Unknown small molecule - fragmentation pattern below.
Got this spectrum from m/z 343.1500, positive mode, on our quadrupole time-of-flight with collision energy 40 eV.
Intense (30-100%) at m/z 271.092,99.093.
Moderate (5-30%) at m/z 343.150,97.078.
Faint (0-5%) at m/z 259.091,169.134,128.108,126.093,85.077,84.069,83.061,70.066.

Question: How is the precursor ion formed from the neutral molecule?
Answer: [M+H]+
Question: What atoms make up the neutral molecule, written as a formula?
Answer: C16H23FN2O3S
Question: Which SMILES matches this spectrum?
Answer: c1c(C)cc(F)cc1S(=O)(=O)N1CCN(CC2CCOC2)CC1
